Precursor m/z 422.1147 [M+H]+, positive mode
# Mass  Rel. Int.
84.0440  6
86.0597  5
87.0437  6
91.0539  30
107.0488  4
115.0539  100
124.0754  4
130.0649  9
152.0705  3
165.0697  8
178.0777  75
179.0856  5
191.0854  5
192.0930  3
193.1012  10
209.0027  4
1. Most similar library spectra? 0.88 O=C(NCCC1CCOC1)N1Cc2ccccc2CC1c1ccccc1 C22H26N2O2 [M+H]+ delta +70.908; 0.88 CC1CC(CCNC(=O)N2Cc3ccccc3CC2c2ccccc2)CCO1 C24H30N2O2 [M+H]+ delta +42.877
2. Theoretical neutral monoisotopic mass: 421.1072
3. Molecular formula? C20H18F3N3O2S
4. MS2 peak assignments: 193.1012 C15H13+, 165.0697 C13H9+, 130.0649 C9H8N+, 115.0539 C9H7+, 91.0539 C7H7+
5. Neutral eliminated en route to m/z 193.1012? C5H6F3N3O2S
6. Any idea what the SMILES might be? Cn1cc(S(=O)(=O)N2Cc3ccccc3C(c3ccccc3)C2)c(C(F)(F)F)n1
7. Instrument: Orbitrap ID-X
8. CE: NCE 60%
